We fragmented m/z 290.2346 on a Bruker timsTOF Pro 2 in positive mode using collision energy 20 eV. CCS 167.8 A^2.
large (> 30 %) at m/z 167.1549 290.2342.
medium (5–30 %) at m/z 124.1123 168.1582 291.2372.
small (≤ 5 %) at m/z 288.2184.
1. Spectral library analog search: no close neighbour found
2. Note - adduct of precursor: [M+H]+
3. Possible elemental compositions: C13H28FN5O (-1.6 ppm), C16H27N5 (+2.3 ppm), C15H32ClN3 (-4.0 ppm), C15H31NO4 (+7.0 ppm), C13H31N5S (-9.3 ppm)
4. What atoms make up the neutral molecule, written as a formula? C16H27N5
5. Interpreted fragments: 167.1549 C10H19N2+, 124.1123 C8H14N+
6. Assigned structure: Cc1nnc(CN2CCC3(CCCN(C)C3)C2)n1C1CC1
7. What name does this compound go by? 2-[(4-cyclopropyl-5-methyl-4H-1,2,4-triazol-3-yl)methyl]-7-methyl-2,7-diazaspiro[4.5]decane
